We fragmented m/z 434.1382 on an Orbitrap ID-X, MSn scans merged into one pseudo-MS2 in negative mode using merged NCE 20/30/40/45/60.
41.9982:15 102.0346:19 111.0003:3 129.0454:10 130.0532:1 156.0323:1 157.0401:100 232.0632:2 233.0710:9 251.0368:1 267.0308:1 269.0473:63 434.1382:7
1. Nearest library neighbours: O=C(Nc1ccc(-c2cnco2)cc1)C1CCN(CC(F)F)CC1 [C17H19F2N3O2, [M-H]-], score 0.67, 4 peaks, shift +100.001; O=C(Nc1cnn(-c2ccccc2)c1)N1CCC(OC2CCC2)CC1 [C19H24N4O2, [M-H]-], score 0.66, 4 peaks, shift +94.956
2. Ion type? [M-H]-
3. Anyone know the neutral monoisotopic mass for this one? 435.1462
4. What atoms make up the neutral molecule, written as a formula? C23H22ClN5O2
5. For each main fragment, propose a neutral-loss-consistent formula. 157.0401 C9H5N2O-; 102.0346 C7H4N-; 41.9982 CNO-
6. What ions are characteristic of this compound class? 41.9982 = cyanate
7. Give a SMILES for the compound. Cc1nn(C)c(C)c1CNC(=O)c1[nH]c2ccccc2c1NC(=O)c1ccc(Cl)cc1
